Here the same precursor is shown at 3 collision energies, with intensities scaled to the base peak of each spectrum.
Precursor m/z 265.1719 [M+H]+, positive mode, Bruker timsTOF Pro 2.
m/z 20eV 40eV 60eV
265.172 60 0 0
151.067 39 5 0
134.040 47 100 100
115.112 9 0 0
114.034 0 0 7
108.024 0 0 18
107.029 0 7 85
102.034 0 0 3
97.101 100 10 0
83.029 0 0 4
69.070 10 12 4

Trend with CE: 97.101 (C7H13+) dominant early, 134.040 (C8H5FN+) dominant late.
fragments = 151.067 C8H8FN2+; 134.040 C8H5FN+; 107.029 C7H4F+; 97.101 C7H13+; 69.070 C5H9+
formula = C15H21FN2O
smiles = CC(C)(C)C(CCO)NCc1ccc(F)c(C#N)c1
